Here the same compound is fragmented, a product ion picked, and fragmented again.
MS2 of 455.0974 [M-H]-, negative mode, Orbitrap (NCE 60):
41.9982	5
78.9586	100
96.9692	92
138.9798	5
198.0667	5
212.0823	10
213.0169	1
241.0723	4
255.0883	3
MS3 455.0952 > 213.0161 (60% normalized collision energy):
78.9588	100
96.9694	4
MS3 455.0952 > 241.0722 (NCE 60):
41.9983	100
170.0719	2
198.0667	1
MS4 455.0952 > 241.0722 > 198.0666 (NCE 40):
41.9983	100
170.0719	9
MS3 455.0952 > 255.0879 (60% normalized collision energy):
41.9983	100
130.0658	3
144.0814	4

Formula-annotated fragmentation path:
C17H20N4O9P- -(C12H10N4O2)-> C5H10O7P-
{"formula": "C17H21N4O9P", "class": "Flavin nucleotides", "np_class": "Alkaloids / Pseudoalkaloids / pteridine alkaloids", "smiles": "c1c(C)c(C)cc2c1nc1c(=O)[nH]c(=O)nc-1n2CC(O)C(O)C(O)COP(=O)(O)O", "name": "flavin mononucleotide", "reported_from": "Homo sapiens"}
